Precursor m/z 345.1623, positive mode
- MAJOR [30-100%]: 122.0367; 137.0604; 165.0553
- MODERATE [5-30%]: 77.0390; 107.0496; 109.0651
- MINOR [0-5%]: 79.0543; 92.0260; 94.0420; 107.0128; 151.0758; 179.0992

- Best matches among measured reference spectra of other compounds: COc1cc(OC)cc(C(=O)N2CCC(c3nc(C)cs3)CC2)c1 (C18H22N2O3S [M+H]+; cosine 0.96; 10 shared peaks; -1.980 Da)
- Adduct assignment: [M+H]+
- Which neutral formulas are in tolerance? C16H22F2N2O4 (+0.8 ppm), C19H21FN2O3 (+4.1 ppm), C16H26Cl2N4 (+4.6 ppm), C22H20N2O2 (+7.4 ppm), C24H21FO (-7.6 ppm); 64 CHNOPSFCl formulas within 10 ppm
- Provide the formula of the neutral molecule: C19H21FN2O3
- Fragment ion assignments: 165.0553 C9H9O3+; 122.0367 C7H6O2+; 107.0496 C7H7O+
- Any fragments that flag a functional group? 77.0390 = phenyl
- What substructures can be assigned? amide; methoxy; aniline nitrogen; benzene ring; pyrrolidine; aryl fluoride
- Structure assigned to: N-[2-fluoro-6-(pyrrolidin-1-yl)phenyl]-3,5-dimethoxybenzamide
- Elucidated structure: COc1cc(OC)cc(C(=O)Nc2c(F)cccc2N2CCCC2)c1
- Instrument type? Bruker timsTOF Pro 2
- Energy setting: 40 eV
- CCS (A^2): 182.6
